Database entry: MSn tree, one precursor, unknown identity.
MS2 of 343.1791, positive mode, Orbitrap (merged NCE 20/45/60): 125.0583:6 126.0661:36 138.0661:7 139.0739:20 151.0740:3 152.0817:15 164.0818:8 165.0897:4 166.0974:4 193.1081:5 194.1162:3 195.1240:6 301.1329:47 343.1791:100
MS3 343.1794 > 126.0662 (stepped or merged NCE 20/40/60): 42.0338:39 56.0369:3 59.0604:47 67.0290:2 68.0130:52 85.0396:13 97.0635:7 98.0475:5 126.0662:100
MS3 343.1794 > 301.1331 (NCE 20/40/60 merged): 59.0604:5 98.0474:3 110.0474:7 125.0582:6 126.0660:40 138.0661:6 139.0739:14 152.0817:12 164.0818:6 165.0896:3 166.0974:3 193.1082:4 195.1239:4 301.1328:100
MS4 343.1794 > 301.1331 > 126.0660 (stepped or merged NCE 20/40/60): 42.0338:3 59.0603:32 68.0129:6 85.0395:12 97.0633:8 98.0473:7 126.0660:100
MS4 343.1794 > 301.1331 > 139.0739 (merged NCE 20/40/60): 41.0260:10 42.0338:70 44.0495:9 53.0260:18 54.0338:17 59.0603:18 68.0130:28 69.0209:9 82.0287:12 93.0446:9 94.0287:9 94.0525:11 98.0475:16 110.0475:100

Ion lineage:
C15H27N4O3S+ -(C3H6)-> C12H21N4O3S+ -(C6H12NO2S)-> C6H9N3O+
Question: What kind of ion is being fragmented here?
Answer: [M+H]+
Question: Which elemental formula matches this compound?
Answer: C15H26N4O3S
Question: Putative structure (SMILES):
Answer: CCCOc1cc(N2CCN(S(=O)(=O)CCC)CC2)nc(C)n1
